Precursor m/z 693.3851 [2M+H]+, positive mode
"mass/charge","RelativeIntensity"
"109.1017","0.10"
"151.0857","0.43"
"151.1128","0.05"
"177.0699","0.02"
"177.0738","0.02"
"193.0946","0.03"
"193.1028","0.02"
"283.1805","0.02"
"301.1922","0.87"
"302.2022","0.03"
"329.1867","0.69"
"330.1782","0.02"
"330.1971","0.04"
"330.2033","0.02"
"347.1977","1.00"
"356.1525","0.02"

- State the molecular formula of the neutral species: C19H26N2O4
- Can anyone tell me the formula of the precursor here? C38H53N4O8+
- Interpreted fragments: 347.1977 C19H27N2O4+, 329.1867 C19H25N2O3+, 301.1922 C18H25N2O2+, 151.0857 C8H11N2O+, 109.1017 C8H13+
- Top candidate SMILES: CC(=O)Nc1ccc(NC(=O)C(C)(CC(=O)O)C2CCCCC2)cc1
- MS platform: Bruker timsTOF Pro 2
- Collision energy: 20/40/60 eV combined
- Collision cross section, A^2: 267.9
